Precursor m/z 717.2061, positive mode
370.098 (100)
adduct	[2M+Na]+
formula	C17H15F2N3O3
instrument	Bruker timsTOF Pro 2
collision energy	20 eV
ccs	244.1
